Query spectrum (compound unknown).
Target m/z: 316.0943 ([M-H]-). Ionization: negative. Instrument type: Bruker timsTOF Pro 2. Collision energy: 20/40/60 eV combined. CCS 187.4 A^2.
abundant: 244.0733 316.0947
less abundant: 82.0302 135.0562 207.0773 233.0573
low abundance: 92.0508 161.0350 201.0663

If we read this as [M-H]-, the neutral should be 316.0943 + 1.0073 = 317.1016 Da.
Searched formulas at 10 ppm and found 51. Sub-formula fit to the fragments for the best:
C15H15N3O5 +1.3 ppm, 100%
C8H12F5N7O -2.4 ppm, 100%
C10H16ClN7O3 +4.0 ppm, 100%
C9H16N7O4P +4.5 ppm, 100%
Candidate C15H15N3O5 preferred (+1.3 ppm, RDBE 10); candidates such as C8H12F5N7O achieve the same coverage only with more heteroatom kinds.
Key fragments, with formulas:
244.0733 C12H10N3O3-, loss of C3H4O2
233.0573 C11H9N2O4-, loss of C4H5NO
207.0773 C10H11N2O3-, loss of C5H3NO2
201.0663 C11H9N2O2-, loss of C4H5NO3
161.0350 C8H5N2O2-, loss of C7H9NO3
135.0562 C7H7N2O-, loss of C8H7NO4
92.0508 C6H6N-, loss of C9H8N2O5
82.0302 C4H4NO-, loss of C11H10N2O4
Compound: Cc1ocnc1C(=O)Nc1ccc(C(=O)NCCC(=O)O)cc1; Formula: C15H15N3O5
